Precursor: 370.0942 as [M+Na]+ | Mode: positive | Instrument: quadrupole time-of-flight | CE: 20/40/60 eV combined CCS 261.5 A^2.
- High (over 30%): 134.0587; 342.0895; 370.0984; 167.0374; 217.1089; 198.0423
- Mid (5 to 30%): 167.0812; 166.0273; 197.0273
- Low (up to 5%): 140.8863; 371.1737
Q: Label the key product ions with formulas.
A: 167.0374 C4H8N4NaS+; 134.0587 C6H9NNaO+
Q: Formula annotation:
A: C15H17N5O3S
Q: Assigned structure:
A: O=C1NCCCCC1Sc1nnnn1-c1ccc2c(c1)OCCO2
Q: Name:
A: 3-{[1-(2,3-dihydro-1,4-benzodioxin-6-yl)-1H-1,2,3,4-tetrazol-5-yl]sulfanyl}azepan-2-one
